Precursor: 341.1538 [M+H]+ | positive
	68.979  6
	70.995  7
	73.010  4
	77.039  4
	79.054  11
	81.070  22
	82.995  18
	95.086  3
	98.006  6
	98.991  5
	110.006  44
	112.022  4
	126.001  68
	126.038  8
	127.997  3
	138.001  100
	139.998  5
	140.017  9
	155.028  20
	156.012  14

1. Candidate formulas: C19H23F3S (-2.2 ppm), C16H24N2O4S (+2.5 ppm), C9H19ClF2N10 (+4.3 ppm); 59 CHNOPSFCl formulas within 10 ppm
2. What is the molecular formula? C16H24N2O4S
3. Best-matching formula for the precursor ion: C16H25N2O4S+
4. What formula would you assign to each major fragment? 155.028 C6H7N2OS+, 138.001 C6H4NOS+, 126.001 C5H4NOS+, 110.006 C5H4NS+, 81.070 C6H9+
5. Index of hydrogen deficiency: 6
6. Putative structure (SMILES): Cc1sc(CNC(=O)C(O)C2CCCCCCC2)nc1C(=O)O
7. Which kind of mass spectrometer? Bruker timsTOF Pro 2
8. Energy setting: 60 eV
9. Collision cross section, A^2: 182.2
